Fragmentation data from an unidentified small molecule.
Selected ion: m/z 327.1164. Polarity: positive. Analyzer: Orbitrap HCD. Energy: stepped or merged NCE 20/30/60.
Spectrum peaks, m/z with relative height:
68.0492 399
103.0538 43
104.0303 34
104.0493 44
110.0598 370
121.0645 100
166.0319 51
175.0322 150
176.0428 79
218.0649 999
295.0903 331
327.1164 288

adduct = [M+H]+
neutral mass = 326.1103
precursor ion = C13H14F3N6O+
formula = C13H13F3N6O
rdbe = 9
smiles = Cc1noc(C)c1CN(C)c1cc(C(F)(F)F)nc2ncnn12
